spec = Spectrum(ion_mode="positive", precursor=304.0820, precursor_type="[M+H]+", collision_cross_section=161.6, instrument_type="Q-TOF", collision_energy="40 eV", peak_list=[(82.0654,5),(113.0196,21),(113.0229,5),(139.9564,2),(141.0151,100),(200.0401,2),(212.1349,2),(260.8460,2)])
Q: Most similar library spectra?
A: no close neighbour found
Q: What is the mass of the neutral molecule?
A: 303.0741
Q: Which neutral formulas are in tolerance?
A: C16H17NOS2 (-1.4 ppm), C13H15F2NO3S (+2.2 ppm), C10H20Cl2FN3S (+2.7 ppm), C13H10FN5O3 (-6.7 ppm); 48 CHNOPSFCl formulas within 10 ppm
Q: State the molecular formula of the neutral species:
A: C13H15F2NO3S
Q: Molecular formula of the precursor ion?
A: C13H16F2NO3S+
Q: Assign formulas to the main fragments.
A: 141.0151 C7H3F2O+, 113.0196 C6H3F2+, 82.0654 C5H8N+
Q: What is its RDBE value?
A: 6
Q: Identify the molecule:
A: 4-(3,5-difluorobenzoyl)-2,3-dimethyl-1lambda6-thiomorpholine-1,1-dione
Q: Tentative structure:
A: CC1C(C)S(=O)(=O)CCN1C(=O)c1cc(F)cc(F)c1
